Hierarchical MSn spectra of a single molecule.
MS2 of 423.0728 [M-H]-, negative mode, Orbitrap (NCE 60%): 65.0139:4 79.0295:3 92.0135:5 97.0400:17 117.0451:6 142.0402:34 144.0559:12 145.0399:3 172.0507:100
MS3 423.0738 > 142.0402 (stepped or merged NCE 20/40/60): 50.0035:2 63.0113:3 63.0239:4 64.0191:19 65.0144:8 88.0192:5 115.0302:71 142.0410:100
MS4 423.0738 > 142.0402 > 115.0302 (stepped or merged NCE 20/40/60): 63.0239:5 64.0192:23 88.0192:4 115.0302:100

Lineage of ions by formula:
C18H14F3N4O3S- -(C10H10F3NO3S)-> C8H4N3- -(CHN)-> C7H3N2-
FORMULA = C18H15F3N4O3S
SMILES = O=S(=O)(NCCn1ccn2nc(-c3ccco3)cc12)c1ccc(C(F)(F)F)cc1
